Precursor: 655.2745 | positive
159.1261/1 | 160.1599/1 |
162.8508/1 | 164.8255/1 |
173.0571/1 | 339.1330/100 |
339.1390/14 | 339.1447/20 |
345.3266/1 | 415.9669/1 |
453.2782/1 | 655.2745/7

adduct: [2M+Na]+
formula: C17H20N2O4
rdbe: 9
name: 1-[1-(4-methylphenyl)-5-oxopyrrolidine-3-carbonyl]pyrrolidine-3-carboxylic acid
smiles: Cc1ccc(N2CC(C(=O)N3CCC(C(=O)O)C3)CC2=O)cc1
instrument: Bruker timsTOF Pro 2
collision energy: 20/40/60 eV combined
ccs: 290.7
